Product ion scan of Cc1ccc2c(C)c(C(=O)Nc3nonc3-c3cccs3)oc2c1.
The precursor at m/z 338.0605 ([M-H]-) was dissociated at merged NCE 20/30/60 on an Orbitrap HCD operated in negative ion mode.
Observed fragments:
# 30-100%
41.9979 [CNO-] 229.0613 213.0662
# 5-30%
338.0610 157.0650 [C11H9O-] 145.0647 185.0710
# 0-5%
117.0699 [C9H9-] 57.9927
